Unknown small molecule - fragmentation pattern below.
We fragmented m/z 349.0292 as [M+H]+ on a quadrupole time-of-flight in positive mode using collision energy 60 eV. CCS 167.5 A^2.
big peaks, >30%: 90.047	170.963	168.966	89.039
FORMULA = C14H13BrN4O2
SMILES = Cn1c(=O)c2c(ncn2Cc2ccccc2Br)n(C)c1=O
